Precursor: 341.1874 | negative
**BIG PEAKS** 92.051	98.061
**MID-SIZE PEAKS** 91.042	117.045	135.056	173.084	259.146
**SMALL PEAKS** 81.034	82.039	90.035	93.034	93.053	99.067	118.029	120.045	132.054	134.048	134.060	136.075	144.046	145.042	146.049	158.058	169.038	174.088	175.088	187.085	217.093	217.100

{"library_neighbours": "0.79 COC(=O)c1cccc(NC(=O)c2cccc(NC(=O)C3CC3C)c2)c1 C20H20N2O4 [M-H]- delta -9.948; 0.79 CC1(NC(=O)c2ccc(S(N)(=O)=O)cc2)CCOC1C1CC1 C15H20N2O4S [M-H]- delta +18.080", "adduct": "[M-H]-", "neutral_mass": "342.1943", "formula": "C20H26N2O3", "fragments": "259.146 C15H19N2O2-; 217.100 C12H13N2O2-; 173.084 C11H11NO-; 135.056 C7H7N2O-; 117.045 C7H5N2-; 98.061 C5H8NO-; 92.051 C6H6N-; 90.035 C6H4N-", "smiles": "CC1CC1C(=O)Nc1cccc(C(=O)NC2(C)CCOC2C2CC2)c1", "instrument": "Bruker timsTOF Pro 2", "collision_energy": "60 eV", "ccs": "193.3"}
